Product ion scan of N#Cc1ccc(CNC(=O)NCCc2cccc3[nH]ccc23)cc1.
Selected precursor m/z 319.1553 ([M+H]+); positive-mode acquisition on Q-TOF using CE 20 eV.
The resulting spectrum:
116.050(56) [C8H6N+] 133.076(94) [C8H9N2+] 144.081(100) [C10H10N+] 161.109(12) [C10H13N2+] 187.087(28) [C11H11N2O+]
